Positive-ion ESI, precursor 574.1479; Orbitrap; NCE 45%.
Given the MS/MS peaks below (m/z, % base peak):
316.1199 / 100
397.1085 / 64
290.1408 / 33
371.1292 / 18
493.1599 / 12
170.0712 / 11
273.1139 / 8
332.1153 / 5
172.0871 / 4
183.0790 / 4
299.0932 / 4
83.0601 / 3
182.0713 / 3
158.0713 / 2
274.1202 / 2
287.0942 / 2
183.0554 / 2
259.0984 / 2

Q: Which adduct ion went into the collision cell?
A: [M+H]+
Q: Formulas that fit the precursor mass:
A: C25H22F3N7O4S (0.0 ppm), C16H31ClF2N5O11P (-1.4 ppm), C24H26F3N3O8S (+2.4 ppm), C22H34F2NO8PS2 (-4.4 ppm); 336 CHNOPSFCl formulas within 5 ppm
Q: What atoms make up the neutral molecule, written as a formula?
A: C25H22F3N7O4S
Q: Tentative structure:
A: CN(c1ccc(NC(=O)Nc2ccc(OC(F)(F)F)cc2)cc1)c1ccnc(Nc2cccc(S(N)(=O)=O)c2)n1
